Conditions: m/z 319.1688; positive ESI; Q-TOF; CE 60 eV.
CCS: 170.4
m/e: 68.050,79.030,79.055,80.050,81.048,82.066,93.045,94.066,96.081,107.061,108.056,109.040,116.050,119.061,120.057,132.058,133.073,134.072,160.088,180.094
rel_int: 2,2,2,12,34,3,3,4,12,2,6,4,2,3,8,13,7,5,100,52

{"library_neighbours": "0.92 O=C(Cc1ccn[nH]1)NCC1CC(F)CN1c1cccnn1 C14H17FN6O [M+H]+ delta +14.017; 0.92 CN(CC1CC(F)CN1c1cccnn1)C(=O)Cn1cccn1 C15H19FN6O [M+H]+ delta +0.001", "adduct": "[M+H]+", "candidate_formulas": "C13H24FN4O2P (-1.8 ppm), C15H19FN6O (+3.4 ppm), C14H23FN2O5 (+7.6 ppm), C14H26F4OS (-7.9 ppm); 32 CHNOPSFCl formulas within 10 ppm", "formula": "C15H19FN6O", "rdbe": "9", "smiles": "CN(CC1CC(F)CN1c1cccnn1)C(=O)Cc1ccn[nH]1"}
